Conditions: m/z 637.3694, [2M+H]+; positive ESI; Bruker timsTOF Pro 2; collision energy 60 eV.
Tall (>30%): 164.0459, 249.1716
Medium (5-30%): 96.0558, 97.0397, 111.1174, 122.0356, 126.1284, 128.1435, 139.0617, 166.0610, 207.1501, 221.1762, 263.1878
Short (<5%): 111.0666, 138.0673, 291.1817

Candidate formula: C15H22N6O2. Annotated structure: Cc1nc(Cn2cc(C(=O)NCC3(C)CCCCC3)nn2)no1.
